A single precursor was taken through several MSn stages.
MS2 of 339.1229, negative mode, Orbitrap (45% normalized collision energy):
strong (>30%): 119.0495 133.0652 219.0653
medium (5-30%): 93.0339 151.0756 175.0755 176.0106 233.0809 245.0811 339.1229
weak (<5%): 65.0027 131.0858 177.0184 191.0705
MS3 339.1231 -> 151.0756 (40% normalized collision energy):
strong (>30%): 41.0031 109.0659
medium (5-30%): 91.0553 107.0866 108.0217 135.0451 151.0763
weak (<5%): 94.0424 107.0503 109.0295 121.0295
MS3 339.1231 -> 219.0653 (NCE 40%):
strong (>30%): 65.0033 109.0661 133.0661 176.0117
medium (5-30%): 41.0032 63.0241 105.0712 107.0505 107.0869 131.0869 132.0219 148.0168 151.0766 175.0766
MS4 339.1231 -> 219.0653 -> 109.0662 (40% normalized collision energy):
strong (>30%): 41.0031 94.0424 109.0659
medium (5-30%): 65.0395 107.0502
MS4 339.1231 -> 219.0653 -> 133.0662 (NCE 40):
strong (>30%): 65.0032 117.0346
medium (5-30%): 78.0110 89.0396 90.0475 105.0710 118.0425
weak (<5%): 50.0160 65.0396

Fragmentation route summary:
C20H19O5- -(C11H8O3)-> C9H11O2-
C20H19O5- -(C8H8O)-> C12H11O4- -(C5H2O3)-> C7H9O-
C20H19O5- -(C8H8O)-> C12H11O4- -(C3H2O3)-> C9H9O-
ADDUCT	[M-H]-
FORMULA	C20H20O5
SMILES	CC(C)=CCc1c(O)cc(O)c2c1OC(c1ccc(O)cc1)CC2=O
NAME	8-Prenylnaringenin
REPORTED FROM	Humulus lupulus, Sophora tomentosa, Sophora flavescens and 17 more
